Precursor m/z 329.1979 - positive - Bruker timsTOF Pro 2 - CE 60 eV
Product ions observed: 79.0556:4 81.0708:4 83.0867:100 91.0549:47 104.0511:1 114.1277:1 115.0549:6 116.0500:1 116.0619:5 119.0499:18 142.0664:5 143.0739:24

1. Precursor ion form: [M+H]+
2. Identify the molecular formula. C18H24N4O2
3. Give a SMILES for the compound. Cc1ccccc1-c1nc(CNC(=O)N(C)CC2CCCC2)no1
